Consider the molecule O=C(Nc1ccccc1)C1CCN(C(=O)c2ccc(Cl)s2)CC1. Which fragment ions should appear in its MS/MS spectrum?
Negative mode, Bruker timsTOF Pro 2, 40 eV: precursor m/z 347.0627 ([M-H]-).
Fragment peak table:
s (above 30% of base peak): 116.957,80.981
m (5-30%): 92.052,203.119,311.084
w (below 5%): 110.060,201.105,192.050
